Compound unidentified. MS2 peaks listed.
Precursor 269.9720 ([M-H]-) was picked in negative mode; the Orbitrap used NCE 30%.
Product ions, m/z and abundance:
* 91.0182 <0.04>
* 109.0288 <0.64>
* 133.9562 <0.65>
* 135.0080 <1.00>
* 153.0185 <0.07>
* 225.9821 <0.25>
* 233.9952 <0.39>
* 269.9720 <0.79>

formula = C11H7Cl2NO3
rdbe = 8
np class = Alkaloids; Proline alkaloids
smiles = O=C(c1cc(Cl)c(Cl)[nH]1)c1c(O)cccc1O
name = Pyoluteorin
